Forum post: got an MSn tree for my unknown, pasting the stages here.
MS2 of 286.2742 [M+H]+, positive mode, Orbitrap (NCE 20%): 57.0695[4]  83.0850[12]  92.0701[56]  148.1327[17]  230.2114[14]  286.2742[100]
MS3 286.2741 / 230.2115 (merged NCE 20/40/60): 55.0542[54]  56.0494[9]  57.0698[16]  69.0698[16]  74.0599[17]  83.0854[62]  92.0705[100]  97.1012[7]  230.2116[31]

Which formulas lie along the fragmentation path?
C17H36NO2+, minus C4H8 gives C13H28NO2+
Q: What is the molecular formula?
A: C17H35NO2
Q: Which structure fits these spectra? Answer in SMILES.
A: CC1CCC(C(C)C)C(OCC(O)CNC(C)(C)C)C1
